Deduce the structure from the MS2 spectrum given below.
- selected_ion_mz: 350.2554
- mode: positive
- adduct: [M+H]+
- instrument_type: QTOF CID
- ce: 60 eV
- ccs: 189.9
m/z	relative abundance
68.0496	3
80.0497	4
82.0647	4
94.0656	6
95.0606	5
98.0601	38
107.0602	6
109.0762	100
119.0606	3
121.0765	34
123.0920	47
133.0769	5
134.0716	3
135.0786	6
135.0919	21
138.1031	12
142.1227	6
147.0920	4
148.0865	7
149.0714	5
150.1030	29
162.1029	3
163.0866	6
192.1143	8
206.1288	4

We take [M+H]+, so the intact neutral weighs 350.2554 - 1.0073 = 349.2481 Da.
There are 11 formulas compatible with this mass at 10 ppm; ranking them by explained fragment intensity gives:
C18H31N5O2 +1.0 ppm, 100%
C13H29F2N9 -9.4 ppm, 53%
C16H30F3N5 +8.0 ppm, 50%
C15H32FN5O3 -2.3 ppm, 17%
C16H36N3O3P -3.7 ppm, 14%
With C18H31N5O2, the peak at m/z 192.1143 becomes C10H14N3O+; with C13H29F2N9 it stays unassigned.
The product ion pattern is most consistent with C18H31N5O2 (mass error +1.0 ppm, RDBE 6).
Fragments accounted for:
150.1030 C8H12N3+, loss of C10H20N2O2
138.1031 C7H12N3+, loss of C11H20N2O2
135.0919 C8H11N2+, loss of C10H21N3O2
123.0920 C7H11N2+, loss of C11H21N3O2
121.0765 C7H9N2+, loss of C11H23N3O2
109.0762 C6H9N2+, loss of C12H23N3O2
98.0601 C5H8NO+, loss of C13H24N4O
Explained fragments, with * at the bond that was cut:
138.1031 *NCC(*)c1cnn(C)c1C
123.0920 *CC(*)c1cnn(C)c1C
121.0765 *CC(*)c1cnn(C)c1C
109.0762 *C(*)c1cnn(C)c1C
Verdict: Cc1c(C2CNCC2C(=O)NCCN2CCOC(C)(C)C2)cnn1C (formula C18H31N5O2).
